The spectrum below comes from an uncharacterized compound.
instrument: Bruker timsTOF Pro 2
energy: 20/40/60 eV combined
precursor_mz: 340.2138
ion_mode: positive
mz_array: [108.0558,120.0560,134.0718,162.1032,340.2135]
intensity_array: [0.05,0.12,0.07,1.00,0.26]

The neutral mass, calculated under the [M+H]+ assumption, is 340.2138 - 1.0073 = 339.2065 Da.
Accurate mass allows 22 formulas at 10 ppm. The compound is C19H25N5O (+1.8 ppm, 10 rings plus double bonds).
Can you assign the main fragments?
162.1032 C9H12N3+, loss of C10H14N2O
134.0718 C7H8N3+, loss of C12H18N2O
120.0560 C6H6N3+, loss of C13H20N2O
108.0558 C5H6N3+, loss of C14H20N2O
Which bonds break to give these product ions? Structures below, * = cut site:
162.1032 *CC1CCCN1c1cccnn1
134.0718 *CCCN(*)c1cccnn1
120.0560 *CCN(*)c1cccnn1
108.0558 *CN(*)c1cccnn1
This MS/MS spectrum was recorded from C1CC(CNCC(=O)NCCc2ccccc2)N(c2cccnn2)C1, which has the formula C19H25N5O.
Because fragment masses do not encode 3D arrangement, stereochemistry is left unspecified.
